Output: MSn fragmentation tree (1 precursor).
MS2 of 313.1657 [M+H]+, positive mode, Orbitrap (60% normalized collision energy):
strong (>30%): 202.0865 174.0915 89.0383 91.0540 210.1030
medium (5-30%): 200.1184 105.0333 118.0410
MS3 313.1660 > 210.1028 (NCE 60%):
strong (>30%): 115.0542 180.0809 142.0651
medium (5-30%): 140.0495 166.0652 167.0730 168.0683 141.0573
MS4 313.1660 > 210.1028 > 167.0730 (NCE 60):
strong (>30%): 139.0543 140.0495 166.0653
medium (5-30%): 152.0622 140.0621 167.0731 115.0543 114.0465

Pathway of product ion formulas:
C17H21N4O2+ -(C4H9NO2)-> C13H12N3+ -(CH3N2)-> C12H9N+
1. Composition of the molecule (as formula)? C17H20N4O2
2. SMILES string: Cc1[nH]nc(NC(=O)c2ccc(CN3CCCC3=O)cc2)c1C
